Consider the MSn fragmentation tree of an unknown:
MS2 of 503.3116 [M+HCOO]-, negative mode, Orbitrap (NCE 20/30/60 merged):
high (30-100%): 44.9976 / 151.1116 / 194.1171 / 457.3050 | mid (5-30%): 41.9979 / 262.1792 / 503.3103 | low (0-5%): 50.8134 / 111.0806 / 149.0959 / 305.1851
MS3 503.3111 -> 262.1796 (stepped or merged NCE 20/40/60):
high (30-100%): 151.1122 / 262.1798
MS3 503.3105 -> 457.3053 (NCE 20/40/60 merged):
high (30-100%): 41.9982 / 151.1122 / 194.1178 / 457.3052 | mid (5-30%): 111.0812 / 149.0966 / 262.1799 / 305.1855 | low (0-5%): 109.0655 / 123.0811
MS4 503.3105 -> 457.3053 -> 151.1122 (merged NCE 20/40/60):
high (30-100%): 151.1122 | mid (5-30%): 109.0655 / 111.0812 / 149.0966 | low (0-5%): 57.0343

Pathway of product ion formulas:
C28H43N2O6- -(C12H19NO4)-> C16H24NO2-
C28H43N2O6- -(CH2O2)-> C27H41N2O4- -(C17H26N2O3)-> C10H15O-
Neutral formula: C27H42N2O4. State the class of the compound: Lipids and lipid-like molecules > Prenol lipids > Monoterpenoids. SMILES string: CC12CCC(C(=O)NCCCCCNC(=O)C34CCC(C)(C(=O)C3)C4(C)C)(CC1=O)C2(C)C.
